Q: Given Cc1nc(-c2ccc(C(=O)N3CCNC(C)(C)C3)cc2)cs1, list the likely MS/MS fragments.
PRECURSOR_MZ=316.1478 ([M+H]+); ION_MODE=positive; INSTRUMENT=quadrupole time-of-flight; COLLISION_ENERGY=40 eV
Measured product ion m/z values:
299.122  0.03
245.075  0.09
204.030  0.06
202.033  1.00
176.034  0.03
174.038  0.63
133.011  0.04
CCS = 183.5
